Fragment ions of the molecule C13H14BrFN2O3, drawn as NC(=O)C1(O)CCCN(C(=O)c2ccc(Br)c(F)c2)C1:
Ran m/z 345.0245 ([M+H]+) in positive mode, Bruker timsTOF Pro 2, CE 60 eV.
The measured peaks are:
# tall
172.9404 [C6H3BrF+], 200.9387
# medium
94.0222 [C6H3F+]
# short
152.9342, 190.9513
Ion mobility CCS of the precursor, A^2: 166.5
